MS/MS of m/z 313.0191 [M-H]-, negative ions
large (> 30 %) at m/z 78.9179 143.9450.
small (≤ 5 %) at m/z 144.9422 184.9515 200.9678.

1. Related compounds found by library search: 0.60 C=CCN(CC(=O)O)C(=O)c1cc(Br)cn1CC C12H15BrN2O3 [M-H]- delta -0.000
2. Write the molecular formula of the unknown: C12H15BrN2O3
3. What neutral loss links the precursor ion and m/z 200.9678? C6H8O2
4. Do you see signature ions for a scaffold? 78.9179 = bromide
5. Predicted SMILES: CCn1cc(Br)cc1C(=O)N(CC(=O)O)C1CC1
6. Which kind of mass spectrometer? Bruker timsTOF Pro 2
7. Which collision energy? 60 eV
8. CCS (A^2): 249.1
